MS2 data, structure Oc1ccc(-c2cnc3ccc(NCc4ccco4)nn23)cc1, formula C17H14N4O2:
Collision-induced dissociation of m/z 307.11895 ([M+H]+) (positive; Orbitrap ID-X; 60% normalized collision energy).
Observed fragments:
Intense (>30%): 227.09314 [C12H11N4O+], 81.03349 [C5H5O+], 199.07423, 226.08537 | Moderate (5-30%): 134.06016, 225.07761 [C12H9N4O+], 200.08208, 53.03864 [C4H5+]
